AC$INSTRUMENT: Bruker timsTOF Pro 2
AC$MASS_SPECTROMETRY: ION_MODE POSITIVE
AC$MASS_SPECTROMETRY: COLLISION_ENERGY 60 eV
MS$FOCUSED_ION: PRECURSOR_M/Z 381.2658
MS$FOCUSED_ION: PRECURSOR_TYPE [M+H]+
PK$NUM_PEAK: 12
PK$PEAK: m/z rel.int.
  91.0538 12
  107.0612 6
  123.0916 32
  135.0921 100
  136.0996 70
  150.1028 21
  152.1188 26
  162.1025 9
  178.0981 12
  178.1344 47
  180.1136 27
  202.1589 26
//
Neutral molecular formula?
C23H32N4O
What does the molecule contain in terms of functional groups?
amide; tertiary amine; benzene ring; piperidine; imidazole
Any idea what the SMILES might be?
CC(C(=O)NCc1cnc2n1CCCC2)N1CCC(Cc2ccccc2)CC1
